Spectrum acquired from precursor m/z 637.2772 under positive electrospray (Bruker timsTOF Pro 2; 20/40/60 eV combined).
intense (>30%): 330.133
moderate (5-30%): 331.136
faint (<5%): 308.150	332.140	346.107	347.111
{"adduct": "[2M+Na]+", "formula": "C17H17N5O"}
